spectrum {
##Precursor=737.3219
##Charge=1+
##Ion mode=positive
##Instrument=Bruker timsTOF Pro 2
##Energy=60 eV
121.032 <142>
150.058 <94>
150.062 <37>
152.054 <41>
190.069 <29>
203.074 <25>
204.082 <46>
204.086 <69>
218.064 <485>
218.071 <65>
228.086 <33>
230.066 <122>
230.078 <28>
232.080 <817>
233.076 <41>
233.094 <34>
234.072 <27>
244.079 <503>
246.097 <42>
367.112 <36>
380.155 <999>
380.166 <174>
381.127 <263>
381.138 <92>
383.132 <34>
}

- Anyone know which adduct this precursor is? [2M+Na]+
- What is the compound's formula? C20H21F2N3O
- Predicted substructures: amide; benzene ring; imidazole
- Propose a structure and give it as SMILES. CCc1ccc(C(C)NC(=O)c2ccc3c(c2)nc(C(F)F)n3C)cc1
